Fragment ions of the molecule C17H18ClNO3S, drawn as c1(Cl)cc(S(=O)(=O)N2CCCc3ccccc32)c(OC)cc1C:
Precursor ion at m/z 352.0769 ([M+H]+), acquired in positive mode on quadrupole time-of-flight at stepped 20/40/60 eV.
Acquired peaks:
**Strong (above 30% of base peak)** 132.081 [C9H10N+] 133.089 [C9H11N+]
**Medium (5-30%)** 104.050 [C7H6N+] 105.070 [C8H9+] 118.065 [C8H8N+] 148.076 196.043 [C9H10NO2S+] 352.077 [C17H19ClNO3S+]
**Weak (below 5%)** 77.039 [C6H5+] 103.054 [C8H7+] 117.058 [C8H7N+] 131.050
CCS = 177.8
